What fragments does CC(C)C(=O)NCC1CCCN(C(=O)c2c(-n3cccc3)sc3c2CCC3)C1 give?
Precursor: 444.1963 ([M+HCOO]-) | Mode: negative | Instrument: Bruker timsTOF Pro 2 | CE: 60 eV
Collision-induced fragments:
188.055 1000, 137.031 416, 189.053 82, 185.119 31
CCS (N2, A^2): 200.3
